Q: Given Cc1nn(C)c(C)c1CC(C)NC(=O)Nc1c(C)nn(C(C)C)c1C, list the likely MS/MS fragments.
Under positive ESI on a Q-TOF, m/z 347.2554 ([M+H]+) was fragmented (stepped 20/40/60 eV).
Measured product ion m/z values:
(123.0924 14%) C7H11N2+; (138.0670 12%) C6H8N3O+; (151.1236 100%) C9H15N2+; (154.1351 9%) C8H16N3+; (168.1501 6%) C9H18N3+; (180.1137 6%) C9H14N3O+;
(194.1299 8%) C10H16N3O+; (347.2561 65%) C18H31N6O+
Collision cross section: 188.1
